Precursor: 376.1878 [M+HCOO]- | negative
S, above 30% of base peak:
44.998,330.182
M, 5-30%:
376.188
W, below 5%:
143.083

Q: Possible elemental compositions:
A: C18H25N3O3 (0.0 ppm), C9H27FN7O3P (-0.3 ppm), C11H25N9OS (-2.1 ppm), C13H26ClN7O (+2.6 ppm), C13H25F4N3O2 (+3.9 ppm); 14 CHNOPSFCl formulas within 5 ppm
Q: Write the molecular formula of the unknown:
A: C18H25N3O3
Q: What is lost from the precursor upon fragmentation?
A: CH2O2 (formic acid from the adduct) to 330.182
Q: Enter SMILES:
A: c1(C)ccc2c(c1)C(NC(=O)NCC1CCC(C(N)=O)O1)C(C)C2
Q: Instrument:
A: Orbitrap ID-X
Q: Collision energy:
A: NCE 15
